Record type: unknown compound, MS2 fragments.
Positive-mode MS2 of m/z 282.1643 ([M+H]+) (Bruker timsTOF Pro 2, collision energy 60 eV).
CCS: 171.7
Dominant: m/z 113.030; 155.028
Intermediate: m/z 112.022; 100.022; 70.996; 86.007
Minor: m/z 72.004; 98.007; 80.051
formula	C14H23N3OS
groups	urea; thiazole
smiles	Cc1ncc(CNC(=O)N(C2CC2)C(C)C(C)C)s1
